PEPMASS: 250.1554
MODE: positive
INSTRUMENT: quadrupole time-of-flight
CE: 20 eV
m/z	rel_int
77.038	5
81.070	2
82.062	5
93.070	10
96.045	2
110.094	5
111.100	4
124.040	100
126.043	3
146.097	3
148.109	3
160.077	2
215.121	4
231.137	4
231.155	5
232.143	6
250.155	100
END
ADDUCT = [M+H]+
NEUTRAL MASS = 249.1477
PRECURSOR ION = C13H20N3O2+
FRAGMENTS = 124.040 C6H6NO2+, 93.070 C7H9+, 77.038 C6H5+
FORMULA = C13H19N3O2
RDBE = 6
GROUPS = amide; primary amine
SMILES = NC1CC(NC(=O)CCc2ccon2)C12CCC2
NAME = N-{3-aminospiro[3.3]heptan-1-yl}-3-(1,2-oxazol-3-yl)propanamide
